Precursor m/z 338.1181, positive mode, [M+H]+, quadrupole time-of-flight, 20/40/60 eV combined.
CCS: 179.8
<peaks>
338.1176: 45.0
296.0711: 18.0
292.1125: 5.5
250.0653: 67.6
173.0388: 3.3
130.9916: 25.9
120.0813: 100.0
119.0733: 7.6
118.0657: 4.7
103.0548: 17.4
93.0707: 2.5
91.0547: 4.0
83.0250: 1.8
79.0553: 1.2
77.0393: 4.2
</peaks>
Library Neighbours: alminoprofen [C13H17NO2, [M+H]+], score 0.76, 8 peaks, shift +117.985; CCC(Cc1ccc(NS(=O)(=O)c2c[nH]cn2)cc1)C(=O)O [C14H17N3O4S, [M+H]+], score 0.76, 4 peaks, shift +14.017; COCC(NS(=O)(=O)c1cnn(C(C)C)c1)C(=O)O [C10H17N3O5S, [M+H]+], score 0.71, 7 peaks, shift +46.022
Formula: C15H19N3O4S
Diagnostic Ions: 120.0813 = phenylalanine immonium, 91.0547 = benzyl/tropylium, 77.0393 = phenyl
Smiles: CC(C)n1cc(S(=O)(=O)NC(Cc2ccccc2)C(=O)O)cn1
Name: (2R)-3-phenyl-2-[1-(propan-2-yl)-1H-pyrazole-4-sulfonamido]propanoic acid
